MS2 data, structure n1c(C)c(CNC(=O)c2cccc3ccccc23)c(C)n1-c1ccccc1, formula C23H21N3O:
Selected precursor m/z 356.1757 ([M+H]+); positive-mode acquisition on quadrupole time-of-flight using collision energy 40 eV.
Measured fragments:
dominant (above 30% of base peak): [185.108]
intermediate (5-30%): [155.050; 173.107; 144.081]
minor (below 5%): [143.071; 170.084; 127.054; 158.097; 168.081]
CCS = 192.0
